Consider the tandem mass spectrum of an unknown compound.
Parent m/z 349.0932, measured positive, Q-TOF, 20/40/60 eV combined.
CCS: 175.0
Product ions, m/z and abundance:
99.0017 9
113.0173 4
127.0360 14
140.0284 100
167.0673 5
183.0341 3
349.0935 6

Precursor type [M+H]+; M(neutral) = 349.0932 - 1.0073 = 348.0859 Da.
Formula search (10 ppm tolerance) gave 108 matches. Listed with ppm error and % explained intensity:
C8H16ClF3N8S 0.0 ppm, 100%
C10H13F5N4O4 +0.7 ppm, 100%
C16H14F2N4OS +0.8 ppm, 100%
C11H12N10O2S -1.8 ppm, 100%
C10H16N6O6S +2.1 ppm, 100%
The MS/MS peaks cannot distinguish C16H14F2N4OS from C10H13F5N4O4. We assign C16H14F2N4OS (+0.8 ppm error, RDBE 11).
Identify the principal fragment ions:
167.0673 C10H9F2+, loss of C6H6N4OS
127.0360 C7H5F2+, loss of C9H10N4OS
113.0173 C4H5N2S+, loss of C12H10F2N2O
Likely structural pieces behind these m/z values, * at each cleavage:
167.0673 *C1(c2c(F)cccc2F)CCC1
113.0173 *Nc1snc(C)c1*
Formula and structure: C16H14F2N4OS; Cc1nsc(NC(=O)NC2(c3c(F)cccc3F)CCC2)c1C#N
Isomers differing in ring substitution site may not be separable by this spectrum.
